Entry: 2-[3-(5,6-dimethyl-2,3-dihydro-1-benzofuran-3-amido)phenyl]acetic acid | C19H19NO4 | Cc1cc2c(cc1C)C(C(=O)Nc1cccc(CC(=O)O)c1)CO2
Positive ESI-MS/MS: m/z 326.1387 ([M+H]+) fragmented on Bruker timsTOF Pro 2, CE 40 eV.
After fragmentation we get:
79.0549	2	C6H7+
91.0547	10	C7H7+
106.0658	7	C7H8N+
119.0859	46	C9H11+
120.0812	100	C8H10N+
130.0656	2	C9H8N+
134.0607	6	C8H8NO+
145.0651	5	C10H9O+
147.0807	43	C10H11O+
164.0711	3	C9H10NO2+
173.0601	10	C11H9O2+
234.1285	2	C17H16N+
252.1383	2	C17H18NO+
262.1229	4	C18H16NO+
280.1340	2	C18H18NO2+
CCS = 179.4
